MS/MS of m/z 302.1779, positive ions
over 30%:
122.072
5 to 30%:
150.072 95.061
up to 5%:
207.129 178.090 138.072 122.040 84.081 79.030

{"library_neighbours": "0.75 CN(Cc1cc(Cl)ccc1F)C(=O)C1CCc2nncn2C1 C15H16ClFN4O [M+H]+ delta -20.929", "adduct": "[M+H]+", "neutral_mass": "301.1703", "formula": "C16H20FN5", "fragments": "178.090 C10H11FN2+, 150.072 C9H9FN+, 122.072 C6H8N3+, 122.040 C7H5FN+, 95.061 C5H7N2+, 84.081 C5H10N+, 79.030 C4H3N2+", "smiles": "Fc1ccc(N2CCN(CCNc3cnccn3)CC2)cc1", "instrument": "Bruker timsTOF Pro 2", "collision_energy": "40 eV", "ccs": "172.9"}
